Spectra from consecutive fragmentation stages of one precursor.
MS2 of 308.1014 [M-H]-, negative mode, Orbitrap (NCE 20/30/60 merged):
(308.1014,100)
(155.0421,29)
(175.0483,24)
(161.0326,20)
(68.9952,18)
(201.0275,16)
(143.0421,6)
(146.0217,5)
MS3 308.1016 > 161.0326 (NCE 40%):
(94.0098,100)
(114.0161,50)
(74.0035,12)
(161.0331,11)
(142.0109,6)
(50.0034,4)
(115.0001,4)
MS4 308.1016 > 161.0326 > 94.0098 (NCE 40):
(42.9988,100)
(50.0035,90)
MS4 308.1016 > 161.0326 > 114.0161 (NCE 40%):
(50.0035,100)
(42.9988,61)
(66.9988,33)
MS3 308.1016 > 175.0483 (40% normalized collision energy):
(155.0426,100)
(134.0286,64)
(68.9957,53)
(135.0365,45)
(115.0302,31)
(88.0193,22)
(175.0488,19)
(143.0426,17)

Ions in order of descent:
C15H13F3N3O- -(C9H9NO)-> C6H4F3N2- -(CH2FN)-> C5H2F2N-
C15H13F3N3O- -(C8H7NO)-> C7H6F3N2-
Q: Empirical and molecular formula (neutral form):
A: C15H14F3N3O
Q: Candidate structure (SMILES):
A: c1nc(NCC(=O)NCc2ccccc2)ccc1C(F)(F)F
